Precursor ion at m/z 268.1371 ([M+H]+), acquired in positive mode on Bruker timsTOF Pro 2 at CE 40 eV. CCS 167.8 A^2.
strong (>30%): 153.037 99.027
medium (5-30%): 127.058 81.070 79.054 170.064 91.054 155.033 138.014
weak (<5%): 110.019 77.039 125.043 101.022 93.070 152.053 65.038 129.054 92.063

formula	C14H21NO2S
smiles	CCc1sc(C(=O)NC2CCC(O)CC2)cc1C
